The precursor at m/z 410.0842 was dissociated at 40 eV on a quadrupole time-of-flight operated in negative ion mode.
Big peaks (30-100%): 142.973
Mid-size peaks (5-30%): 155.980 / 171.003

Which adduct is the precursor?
[M+HCOO]-
Computed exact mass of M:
365.0852
Precursor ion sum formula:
C19H21ClNO5S-
Which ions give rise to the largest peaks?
171.003 C8H8ClS-; 155.980 C7H5ClS-; 142.973 C6H4ClS-
What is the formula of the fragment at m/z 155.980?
C7H5ClS-
Which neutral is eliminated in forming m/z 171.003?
C11H13NO5
Which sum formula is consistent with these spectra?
C18H20ClNO3S
What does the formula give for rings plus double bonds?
9
Structural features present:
amide, methoxy, thioether, benzene ring, aryl chloride
Output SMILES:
COc1ccc(CNC(=O)C(C)Sc2ccc(Cl)cc2)cc1OC
